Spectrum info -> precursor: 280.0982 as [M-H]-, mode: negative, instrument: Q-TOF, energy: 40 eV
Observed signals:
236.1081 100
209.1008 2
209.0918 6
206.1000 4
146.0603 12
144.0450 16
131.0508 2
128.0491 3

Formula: C17H15NO3
Smiles: O=C(O)c1ccc2c(c1)CN(C(=O)c1ccccc1)CC2
